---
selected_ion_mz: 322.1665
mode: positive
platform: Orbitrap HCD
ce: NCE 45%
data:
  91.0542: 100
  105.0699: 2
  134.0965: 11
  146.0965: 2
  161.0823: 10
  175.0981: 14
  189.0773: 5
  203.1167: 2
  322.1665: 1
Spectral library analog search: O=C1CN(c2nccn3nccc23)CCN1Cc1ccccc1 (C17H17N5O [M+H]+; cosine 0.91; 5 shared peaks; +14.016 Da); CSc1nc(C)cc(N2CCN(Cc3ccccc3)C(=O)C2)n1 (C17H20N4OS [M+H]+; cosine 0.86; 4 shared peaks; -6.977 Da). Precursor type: [M+H]+. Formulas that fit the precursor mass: C18H19N5O (+0.8 ppm), C15H28FNOS2 (-1.3 ppm), C13H19F4N5 (+4.9 ppm); 14 CHNOPSFCl formulas within 5 ppm. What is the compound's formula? C18H19N5O. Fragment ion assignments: 189.0773 C9H9N4O+, 175.0981 C9H11N4+, 161.0823 C8H9N4+, 134.0965 C9H12N+, 91.0542 C7H7+. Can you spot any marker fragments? 91.0542 = benzyl/tropylium. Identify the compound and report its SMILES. Cn1c(N2CCN(Cc3ccccc3)C(=O)C2)nc2cccnc21.
